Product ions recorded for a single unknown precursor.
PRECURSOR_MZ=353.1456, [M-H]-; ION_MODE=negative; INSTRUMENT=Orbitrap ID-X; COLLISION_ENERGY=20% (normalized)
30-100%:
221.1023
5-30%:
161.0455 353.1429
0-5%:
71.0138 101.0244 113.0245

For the [M-H]- case the neutral comes to 353.1456 + 1.0073 = 354.1529 Da.
5 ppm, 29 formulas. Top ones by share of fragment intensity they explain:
C14H26O10 +0.8 ppm, 100%
C15H22N4O6 -3.0 ppm, 100%
C13H21F3N4O4 +3.9 ppm, 100%
C11H18N10O4 +4.6 ppm, 100%
Tie-break: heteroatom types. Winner C14H26O10 (+0.8 ppm, RDBE 2); runner-up C15H22N4O6 needs more element kinds.
Which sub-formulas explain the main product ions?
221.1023 C9H17O6-, loss of an anhydropentose (C5H8O4)
161.0455 C6H9O5-, loss of C8H16O5
101.0244 C4H5O3-, loss of C10H20O7
71.0138 C3H3O2-, loss of C11H22O8
Cleavage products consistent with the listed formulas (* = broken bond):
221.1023 *OC1C(OCCC)OC(CO)C(O)C1O
The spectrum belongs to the C14H26O10 compound CCCOC1OC(CO)C(O)C(O)C1OC1OCC(O)C(O)C1O.
Stereochemistry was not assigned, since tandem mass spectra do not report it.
